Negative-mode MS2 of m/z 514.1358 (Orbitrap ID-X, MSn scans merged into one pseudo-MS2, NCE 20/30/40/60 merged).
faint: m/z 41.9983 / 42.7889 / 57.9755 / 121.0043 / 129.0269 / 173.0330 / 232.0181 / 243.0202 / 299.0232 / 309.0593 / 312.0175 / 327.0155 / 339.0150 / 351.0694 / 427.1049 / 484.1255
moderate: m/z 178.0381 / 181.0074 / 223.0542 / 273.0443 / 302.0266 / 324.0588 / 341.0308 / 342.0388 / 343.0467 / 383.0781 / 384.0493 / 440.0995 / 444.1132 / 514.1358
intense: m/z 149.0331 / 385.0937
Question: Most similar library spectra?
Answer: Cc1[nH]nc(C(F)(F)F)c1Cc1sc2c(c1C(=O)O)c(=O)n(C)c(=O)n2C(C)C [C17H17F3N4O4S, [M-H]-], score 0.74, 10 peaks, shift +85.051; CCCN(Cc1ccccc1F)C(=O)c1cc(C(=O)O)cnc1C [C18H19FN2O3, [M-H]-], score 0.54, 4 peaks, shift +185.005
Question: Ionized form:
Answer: [M-H]-
Question: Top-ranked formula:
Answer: C21H24F3N5O5S
Question: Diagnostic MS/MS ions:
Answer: 41.9983 = cyanate
Question: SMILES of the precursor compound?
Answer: Cc1[nH]nc(C(F)(F)F)c1Cc1sc2c(c1C(=O)N1CC(C)(O)CO1)c(=O)n(C)c(=O)n2C(C)C
